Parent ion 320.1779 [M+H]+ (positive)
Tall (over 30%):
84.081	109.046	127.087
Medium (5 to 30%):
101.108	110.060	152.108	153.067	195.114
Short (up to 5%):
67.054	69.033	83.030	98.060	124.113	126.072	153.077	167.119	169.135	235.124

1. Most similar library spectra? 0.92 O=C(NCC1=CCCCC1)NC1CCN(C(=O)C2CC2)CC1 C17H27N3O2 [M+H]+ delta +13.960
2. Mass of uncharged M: 319.1696
3. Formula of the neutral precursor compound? C17H22FN3O2
4. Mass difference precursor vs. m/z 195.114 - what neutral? C7H8FN
5. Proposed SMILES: O=C(NCc1cccc(F)c1)NC1CCN(C(=O)C2CC2)CC1
6. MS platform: Bruker timsTOF Pro 2
7. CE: 40 eV
